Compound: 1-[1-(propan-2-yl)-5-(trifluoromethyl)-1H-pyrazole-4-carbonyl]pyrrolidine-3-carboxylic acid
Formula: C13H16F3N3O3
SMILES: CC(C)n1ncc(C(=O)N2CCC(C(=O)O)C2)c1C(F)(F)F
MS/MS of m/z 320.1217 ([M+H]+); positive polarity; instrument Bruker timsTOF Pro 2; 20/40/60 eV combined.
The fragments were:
[120.020, 11]
[143.006, 9]
[145.022, 21]
[163.012, 100] = C5H2F3N2O+
[205.059, 68] = C8H8F3N2O+
[258.069, 36] = C10H10F2N3O3+
[300.117, 96] = C13H16F2N3O3+
[320.122, 37] = C13H17F3N3O3+
CCS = 168.8
